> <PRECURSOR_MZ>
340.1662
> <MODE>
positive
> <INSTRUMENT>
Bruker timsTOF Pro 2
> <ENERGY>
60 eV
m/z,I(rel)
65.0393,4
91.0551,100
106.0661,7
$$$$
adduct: [M+H]+
candidate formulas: C13H27Cl2N5O (-1.0 ppm), C19H21N3O3 (+1.9 ppm), C17H26NO4P (-3.0 ppm); 44 CHNOPSFCl formulas within 10 ppm
formula: C19H21N3O3
fragments: 106.0661 C7H8N+; 91.0551 C7H7+
smiles: C1(=O)COCC(C(=O)NCCc2cccnc2)N1Cc1ccccc1
